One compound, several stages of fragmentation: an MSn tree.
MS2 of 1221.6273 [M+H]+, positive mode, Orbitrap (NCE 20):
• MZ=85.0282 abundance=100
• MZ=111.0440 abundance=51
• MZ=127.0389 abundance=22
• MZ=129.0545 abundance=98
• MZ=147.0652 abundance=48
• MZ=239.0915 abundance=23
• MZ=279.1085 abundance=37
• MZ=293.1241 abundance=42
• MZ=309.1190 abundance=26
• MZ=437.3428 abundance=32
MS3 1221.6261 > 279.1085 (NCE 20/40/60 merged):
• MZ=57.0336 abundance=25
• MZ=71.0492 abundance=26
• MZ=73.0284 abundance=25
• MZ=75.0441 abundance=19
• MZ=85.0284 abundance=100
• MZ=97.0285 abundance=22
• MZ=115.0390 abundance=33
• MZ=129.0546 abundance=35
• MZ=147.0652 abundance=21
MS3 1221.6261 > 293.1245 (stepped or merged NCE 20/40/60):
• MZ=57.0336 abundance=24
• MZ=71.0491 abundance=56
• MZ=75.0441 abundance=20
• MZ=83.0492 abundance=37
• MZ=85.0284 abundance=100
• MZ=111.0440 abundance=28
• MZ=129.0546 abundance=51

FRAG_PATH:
C59H97O26+ -(C48H78O18)-> C11H19O8+
C59H97O26+ -(C47H76O18)-> C12H21O8+
1. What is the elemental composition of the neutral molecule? C59H96O26
2. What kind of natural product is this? Terpenoids; Triterpenoids
3. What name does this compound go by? Anemoside B4
4. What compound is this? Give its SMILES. C=C(C)C1CCC2(C(=O)OC3OC(COC4OC(CO)C(OC5OC(C)C(O)C(O)C5O)C(O)C4O)C(O)C(O)C3O)CCC3(C)C(CCC4C5(C)CCC(OC6OCC(O)C(O)C6OC6OC(C)C(O)C(O)C6O)C(C)(CO)C5CCC43C)C12
5. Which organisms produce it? Pulsatilla chinensis, Pulsatilla cernua
